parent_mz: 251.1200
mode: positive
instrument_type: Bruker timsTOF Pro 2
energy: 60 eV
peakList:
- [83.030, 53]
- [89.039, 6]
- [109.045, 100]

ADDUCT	[M+H]+
FORMULA	C13H15FN2O2
FRAGMENTS	109.045 C7H6F+
RDBE	7
SMILES	CC1NC(=O)N(Cc2ccccc2F)C(=O)C1C
NAME	3-[(2-fluorophenyl)methyl]-5,6-dimethyl-1,3-diazinane-2,4-dione
